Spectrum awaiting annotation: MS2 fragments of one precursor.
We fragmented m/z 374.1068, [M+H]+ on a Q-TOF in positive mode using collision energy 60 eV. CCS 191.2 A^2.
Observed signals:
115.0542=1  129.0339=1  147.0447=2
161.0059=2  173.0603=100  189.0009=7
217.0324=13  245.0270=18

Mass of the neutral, [M+H]+ basis: 374.1068 - 1.0073 = 373.0995 Da
Within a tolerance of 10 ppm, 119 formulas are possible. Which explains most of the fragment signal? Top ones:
C18H17FN3O3P +1.0 ppm, 99%
C12H19N7O3S2 +1.2 ppm, 100%
C17H13F2N5O3 +2.4 ppm, 100%
C19H19NO5S +3.0 ppm, 100%
C11H15N7O8 +3.5 ppm, 100%
Tied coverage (C19H19NO5S / C11H15N7O8). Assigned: C19H19NO5S | +3.0 ppm | RDBE 11
Assign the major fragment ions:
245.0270 C13H9O3S+, loss of C6H11NO2
217.0324 C12H9O2S+, loss of C7H11NO3
189.0009 C10H5O2S+, loss of C9H15NO3
Matched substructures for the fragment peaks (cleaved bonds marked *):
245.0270 *C(=O)c1ccc(-c2ccc3c(c2)OCCO3)s1
217.0324 *c1ccc(-c2ccc3c(c2)OCCO3)s1
Solution: 1-[5-(2,3-dihydro-1,4-benzodioxin-6-yl)thiophene-2-carbonyl]-3-methylpyrrolidine-3-carboxylic acid (C19H19NO5S), SMILES CC1(C(=O)O)CCN(C(=O)c2ccc(-c3ccc4c(c3)OCCO4)s2)C1.
